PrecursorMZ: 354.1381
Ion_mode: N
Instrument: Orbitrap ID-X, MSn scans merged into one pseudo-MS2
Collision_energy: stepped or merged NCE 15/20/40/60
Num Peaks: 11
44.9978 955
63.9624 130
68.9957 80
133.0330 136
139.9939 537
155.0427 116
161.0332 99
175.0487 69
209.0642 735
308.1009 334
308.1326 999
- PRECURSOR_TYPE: [M+HCOO]-
- What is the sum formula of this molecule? C16H23NO3S
- Note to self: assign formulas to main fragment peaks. 308.1326 C16H22NO3S-, 209.0642 C11H13O2S-, 139.9939 C6H4O2S-, 133.0330 C5H9O2S-, 63.9624 O2S-
- Write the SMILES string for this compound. CC(C)(C)NC(=O)c1ccc(S(=O)(=O)C2CCCC2)cc1
